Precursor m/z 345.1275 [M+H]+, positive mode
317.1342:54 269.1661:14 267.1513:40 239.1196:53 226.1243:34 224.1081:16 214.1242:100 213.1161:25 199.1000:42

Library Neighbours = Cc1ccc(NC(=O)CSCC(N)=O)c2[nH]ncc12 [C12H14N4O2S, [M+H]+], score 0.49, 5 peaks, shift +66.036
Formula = C18H20N2O3S
Fragments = 317.1342 C17H21N2O2S+; 269.1661 C17H21N2O+; 267.1513 C17H19N2O+; 239.1196 C15H15N2O+; 199.1000 C13H13NO+
Name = 4-(2-cyclopropyl-6-methoxyquinoline-4-carbonyl)-1lambda4-thiomorpholin-1-one
Smiles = c1c(C2CC2)nc2ccc(OC)cc2c1C(=O)N1CC[S+]([O-])CC1
Instrument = Orbitrap ID-X
Collision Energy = 45% (normalized)
